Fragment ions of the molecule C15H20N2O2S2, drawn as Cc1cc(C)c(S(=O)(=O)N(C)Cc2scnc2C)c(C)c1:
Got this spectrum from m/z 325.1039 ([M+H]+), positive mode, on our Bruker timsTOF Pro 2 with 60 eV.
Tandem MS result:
(70.995, 68)
(72.003, 45)
(73.011, 32)
(80.050, 42)
(85.011, 34)
(86.019, 37)
(91.055, 100)
(99.014, 70) = C4H5NS+
(100.022, 269) = C4H6NS+
(112.022, 362) = C5H6NS+
(113.030, 999) = C5H7NS+
(117.070, 39) = C9H9+
(119.086, 153) = C9H11+
(127.033, 210) = C5H7N2S+
(141.048, 181) = C6H9N2S+
CCS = 174.7
